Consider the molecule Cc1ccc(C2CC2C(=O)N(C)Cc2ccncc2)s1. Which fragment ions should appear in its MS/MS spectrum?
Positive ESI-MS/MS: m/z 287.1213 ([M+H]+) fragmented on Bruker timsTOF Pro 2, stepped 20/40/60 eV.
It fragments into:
80.049 23
93.058 28
103.055 12
135.027 14
137.042 60
165.037 21
194.064 13
287.122 100
